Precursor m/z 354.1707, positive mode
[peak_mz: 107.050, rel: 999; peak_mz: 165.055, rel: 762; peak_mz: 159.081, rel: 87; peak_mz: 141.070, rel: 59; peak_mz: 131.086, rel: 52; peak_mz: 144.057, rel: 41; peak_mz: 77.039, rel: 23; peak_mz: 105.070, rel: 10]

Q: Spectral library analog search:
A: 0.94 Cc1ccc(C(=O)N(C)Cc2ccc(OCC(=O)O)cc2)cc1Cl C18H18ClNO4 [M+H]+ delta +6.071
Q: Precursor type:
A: [M+H]+
Q: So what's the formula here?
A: C21H23NO4
Q: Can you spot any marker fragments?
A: 107.050 = hydroxybenzyl, 77.039 = phenyl
Q: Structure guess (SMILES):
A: Cc1ccccc1C1CC1C(=O)N(C)Cc1ccc(OCC(=O)O)cc1
Q: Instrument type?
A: Bruker timsTOF Pro 2
Q: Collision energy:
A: 40 eV
Q: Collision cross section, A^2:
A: 188.5
